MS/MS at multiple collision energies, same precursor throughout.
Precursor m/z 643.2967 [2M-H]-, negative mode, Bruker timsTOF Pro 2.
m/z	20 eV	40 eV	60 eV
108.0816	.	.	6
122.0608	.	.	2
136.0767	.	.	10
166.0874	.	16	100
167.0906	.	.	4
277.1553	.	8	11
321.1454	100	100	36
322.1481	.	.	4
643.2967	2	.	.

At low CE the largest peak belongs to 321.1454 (C16H21N2O5-); by high CE, 166.0874 (C9H12NO2-) is largest.
1. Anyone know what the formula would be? C16H22N2O5
2. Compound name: 1-[4-(3-methyl-1,2-oxazol-5-yl)oxane-4-carbonyl]piperidine-3-carboxylic acid
3. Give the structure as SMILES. Cc1cc(C2(C(=O)N3CCCC(C(=O)O)C3)CCOCC2)on1
